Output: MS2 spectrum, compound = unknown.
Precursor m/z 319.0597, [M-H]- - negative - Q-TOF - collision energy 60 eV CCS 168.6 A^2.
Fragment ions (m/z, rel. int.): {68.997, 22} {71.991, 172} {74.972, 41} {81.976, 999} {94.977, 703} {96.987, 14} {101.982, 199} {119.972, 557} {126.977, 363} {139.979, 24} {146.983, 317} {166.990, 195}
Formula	C10H11F3N6OS
Smiles	FC(F)(F)c1csc(NC(=O)NCc2nnc(C)n2C)n1
